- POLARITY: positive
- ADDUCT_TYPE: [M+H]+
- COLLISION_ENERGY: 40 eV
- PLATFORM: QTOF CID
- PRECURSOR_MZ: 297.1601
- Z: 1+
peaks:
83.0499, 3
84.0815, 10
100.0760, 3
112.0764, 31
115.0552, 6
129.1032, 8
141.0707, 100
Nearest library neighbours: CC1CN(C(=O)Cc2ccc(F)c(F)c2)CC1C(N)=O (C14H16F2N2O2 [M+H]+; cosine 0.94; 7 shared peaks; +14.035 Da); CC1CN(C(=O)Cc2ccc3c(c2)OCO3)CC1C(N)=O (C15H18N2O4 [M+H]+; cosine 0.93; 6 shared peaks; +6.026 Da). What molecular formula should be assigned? C18H20N2O2. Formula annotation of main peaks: 141.0707 C11H9+; 129.1032 C6H13N2O+; 112.0764 C6H10NO+; 84.0815 C5H10N+; 83.0499 C5H7O+. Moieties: amide, benzene ring, pyrrolidine. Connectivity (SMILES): CC1CN(C(=O)Cc2cccc3ccccc23)CC1C(N)=O.
